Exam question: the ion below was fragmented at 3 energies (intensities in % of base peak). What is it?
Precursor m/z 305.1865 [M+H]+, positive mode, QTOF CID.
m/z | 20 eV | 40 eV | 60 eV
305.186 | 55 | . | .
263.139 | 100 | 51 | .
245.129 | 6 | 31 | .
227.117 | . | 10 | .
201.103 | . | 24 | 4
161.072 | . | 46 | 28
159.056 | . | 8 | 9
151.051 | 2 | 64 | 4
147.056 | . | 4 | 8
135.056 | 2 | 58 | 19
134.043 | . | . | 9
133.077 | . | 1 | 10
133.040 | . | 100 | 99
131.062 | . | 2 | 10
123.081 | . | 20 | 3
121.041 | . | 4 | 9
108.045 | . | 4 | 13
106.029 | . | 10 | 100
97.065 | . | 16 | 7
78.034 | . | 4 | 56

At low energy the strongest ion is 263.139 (C14H19N2O3+), but at high energy 106.029 (C6H4NO+) outgrows it.
1. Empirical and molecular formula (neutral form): C17H24N2O3
2. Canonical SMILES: CC(C)OC(=O)c1cccnc1N1CCC2OCCCC2C1
